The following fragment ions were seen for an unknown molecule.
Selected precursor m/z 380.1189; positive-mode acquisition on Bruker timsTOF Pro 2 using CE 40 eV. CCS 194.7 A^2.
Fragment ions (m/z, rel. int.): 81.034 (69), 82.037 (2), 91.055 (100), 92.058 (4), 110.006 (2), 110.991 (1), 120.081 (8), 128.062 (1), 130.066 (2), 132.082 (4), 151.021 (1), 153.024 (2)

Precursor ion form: [M+H]+. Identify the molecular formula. C19H17N5O2S. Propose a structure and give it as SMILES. O=C(Cn1nnc(-c2cccs2)n1)N(Cc1ccccc1)Cc1ccco1. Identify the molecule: N-benzyl-N-[(furan-2-yl)methyl]-2-[5-(thiophen-2-yl)-2H-1,2,3,4-tetrazol-2-yl]acetamide.
